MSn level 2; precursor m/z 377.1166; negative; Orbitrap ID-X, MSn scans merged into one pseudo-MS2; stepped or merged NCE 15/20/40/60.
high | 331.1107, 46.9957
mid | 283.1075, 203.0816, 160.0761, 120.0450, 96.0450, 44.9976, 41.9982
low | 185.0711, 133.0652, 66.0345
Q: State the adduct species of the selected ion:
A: [M+HCOO]-
Q: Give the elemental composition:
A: C17H20N2O3S
Q: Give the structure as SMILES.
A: CSCCC(NC(=O)c1ccccc1)C(=O)NCc1ccco1
